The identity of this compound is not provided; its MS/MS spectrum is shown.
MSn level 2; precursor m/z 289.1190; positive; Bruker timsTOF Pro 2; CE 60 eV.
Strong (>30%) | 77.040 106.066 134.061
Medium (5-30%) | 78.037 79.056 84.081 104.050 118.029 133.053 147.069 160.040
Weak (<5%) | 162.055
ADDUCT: [M+H]+
FORMULA: C15H16N2O4
SMILES: Cc1ccc2oc(C(=O)N3CCCC(C(=O)O)C3)cc2n1
